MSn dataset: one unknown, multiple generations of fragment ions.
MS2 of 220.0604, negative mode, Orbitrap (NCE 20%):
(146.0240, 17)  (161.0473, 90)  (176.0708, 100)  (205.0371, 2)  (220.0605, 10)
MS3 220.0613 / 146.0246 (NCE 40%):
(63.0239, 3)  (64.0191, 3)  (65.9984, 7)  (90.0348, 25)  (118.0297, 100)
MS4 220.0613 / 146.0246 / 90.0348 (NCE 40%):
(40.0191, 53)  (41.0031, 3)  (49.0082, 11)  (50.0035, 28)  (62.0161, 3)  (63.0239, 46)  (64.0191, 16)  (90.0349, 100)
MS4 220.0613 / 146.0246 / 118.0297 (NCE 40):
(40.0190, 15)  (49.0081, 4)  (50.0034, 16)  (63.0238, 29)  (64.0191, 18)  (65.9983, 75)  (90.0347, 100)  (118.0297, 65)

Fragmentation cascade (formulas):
C11H10NO4-, minus C3H6O2 gives C8H4NO2-, minus C2O2 gives C6H4N-
C11H10NO4-, minus C3H6O2 gives C8H4NO2-, minus CO gives C7H4NO-
Q: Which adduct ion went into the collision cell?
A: [M-H]-
Q: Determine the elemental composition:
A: C11H11NO4
Q: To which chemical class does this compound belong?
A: Organoheterocyclic compounds / Indoles and derivatives
Q: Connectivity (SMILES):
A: COc1cc2cc(C(=O)O)[nH]c2cc1OC
Q: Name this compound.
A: 5,6-dimethoxy-1H-indole-2-carboxylic acid
